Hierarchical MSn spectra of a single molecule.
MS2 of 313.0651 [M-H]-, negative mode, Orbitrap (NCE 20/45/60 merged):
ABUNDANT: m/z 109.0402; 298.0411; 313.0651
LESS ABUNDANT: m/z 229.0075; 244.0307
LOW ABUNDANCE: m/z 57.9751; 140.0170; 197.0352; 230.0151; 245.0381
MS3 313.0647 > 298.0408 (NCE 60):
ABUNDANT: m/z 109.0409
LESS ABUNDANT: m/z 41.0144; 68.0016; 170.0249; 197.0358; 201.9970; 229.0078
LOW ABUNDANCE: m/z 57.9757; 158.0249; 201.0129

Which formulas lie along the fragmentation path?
C16H13N2O3S- -(CH3)-> C15H10N2O3S-
Molecular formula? C16H14N2O3S. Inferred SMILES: COc1ccc2oc(-c3csc(NC(=O)C4CC4)n3)cc2c1.
